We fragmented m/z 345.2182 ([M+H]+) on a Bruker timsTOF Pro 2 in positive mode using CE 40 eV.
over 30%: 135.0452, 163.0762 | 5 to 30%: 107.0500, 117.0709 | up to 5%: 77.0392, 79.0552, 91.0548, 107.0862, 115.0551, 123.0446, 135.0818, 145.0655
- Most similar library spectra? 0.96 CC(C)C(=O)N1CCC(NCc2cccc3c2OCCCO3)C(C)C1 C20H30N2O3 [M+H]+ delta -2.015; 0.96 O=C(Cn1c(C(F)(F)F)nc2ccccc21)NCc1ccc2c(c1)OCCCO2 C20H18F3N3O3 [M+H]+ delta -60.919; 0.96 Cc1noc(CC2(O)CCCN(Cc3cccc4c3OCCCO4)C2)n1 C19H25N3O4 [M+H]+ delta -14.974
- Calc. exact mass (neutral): 344.2100
- Give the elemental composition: C20H28N2O3
- Determine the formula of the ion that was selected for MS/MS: C20H29N2O3+
- Give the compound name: 1-cyclopentanecarbonyl-N-[(3,4-dihydro-2H-1,5-benzodioxepin-6-yl)methyl]pyrrolidin-3-amine
- Structural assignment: O=C(C1CCCC1)N1CCC(NCc2cccc3c2OCCCO3)C1
